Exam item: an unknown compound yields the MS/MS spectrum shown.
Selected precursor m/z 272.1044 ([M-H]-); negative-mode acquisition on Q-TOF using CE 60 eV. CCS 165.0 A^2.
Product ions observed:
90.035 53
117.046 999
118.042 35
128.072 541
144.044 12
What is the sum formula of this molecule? C14H15N3O3
Structural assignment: c1[nH]c2ncccc2c1C(=O)N1CCCC(C(=O)O)C1
Compound: 1-{1H-pyrrolo[2,3-b]pyridine-3-carbonyl}piperidine-3-carboxylic acid
